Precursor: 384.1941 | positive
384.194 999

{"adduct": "[M+H]+", "candidate_formulas": "C19H22FN7O (-0.4 ppm), C19H30FN3S2 (+0.8 ppm), C18H29N3O4S (-2.8 ppm), C21H31ClFNS (+4.8 ppm); 33 CHNOPSFCl formulas within 5 ppm", "formula": "C19H22FN7O", "instrument": "Orbitrap ID-X", "collision_energy": "20% (normalized)"}
